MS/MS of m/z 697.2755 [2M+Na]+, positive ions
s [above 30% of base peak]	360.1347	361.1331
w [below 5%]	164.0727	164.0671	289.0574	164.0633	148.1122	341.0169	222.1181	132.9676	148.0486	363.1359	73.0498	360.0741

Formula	C19H19N3O3
Precursor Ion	C38H38N6NaO6+
Smiles	CN(Cc1ccc(C#N)cc1)C(=O)C1CCCN1C(=O)c1ccco1
Instrument	Bruker timsTOF Pro 2
Collision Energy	60 eV
Ccs	237.5
